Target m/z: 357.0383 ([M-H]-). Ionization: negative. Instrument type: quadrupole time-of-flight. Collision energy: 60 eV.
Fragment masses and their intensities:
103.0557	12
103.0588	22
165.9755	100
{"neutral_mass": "358.0446", "formula": "C17H14N2O3S2", "precursor_ion": "C17H13N2O3S2-", "rdbe": "12", "smiles": "O=C(O)CC(NC(=O)c1cnc(-c2ccsc2)s1)c1ccccc1"}
